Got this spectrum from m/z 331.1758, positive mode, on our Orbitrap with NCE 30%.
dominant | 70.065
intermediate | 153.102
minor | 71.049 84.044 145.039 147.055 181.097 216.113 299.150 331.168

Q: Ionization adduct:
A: [M+H]+
Q: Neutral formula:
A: C17H22N4O3
Q: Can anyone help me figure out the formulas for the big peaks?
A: 153.102 C8H13N2O+, 145.039 C8H5N2O+, 70.065 C4H8N+
Q: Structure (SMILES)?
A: COCCCNC(=O)N1CCCC1c1nc(-c2ccccc2)no1
Q: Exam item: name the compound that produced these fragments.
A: N-(3-methoxypropyl)-2-(3-phenyl-1,2,4-oxadiazol-5-yl)pyrrolidine-1-carboxamide
